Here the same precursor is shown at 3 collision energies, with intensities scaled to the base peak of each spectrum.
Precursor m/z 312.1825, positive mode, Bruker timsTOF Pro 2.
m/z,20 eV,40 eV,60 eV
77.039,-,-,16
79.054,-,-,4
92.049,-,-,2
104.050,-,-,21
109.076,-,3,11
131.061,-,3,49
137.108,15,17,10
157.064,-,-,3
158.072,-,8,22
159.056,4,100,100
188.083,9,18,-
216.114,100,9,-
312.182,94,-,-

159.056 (C9H7N2O+) becomes the base peak at high energy, while 216.114 (C12H14N3O+) holds that role at low energy.
Identify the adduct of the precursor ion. [M+H]+. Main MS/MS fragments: 216.114 C12H14N3O+, 188.083 C10H10N3O+, 159.056 C9H7N2O+, 158.072 C9H8N3+, 137.108 C8H13N2+, 131.061 C8H7N2+, 109.076 C6H9N2+, 104.050 C7H6N+. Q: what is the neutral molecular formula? C17H21N5O. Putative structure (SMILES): Cc1ccn2cc(C(=O)NCCCn3nc(C)cc3C)nc2c1.
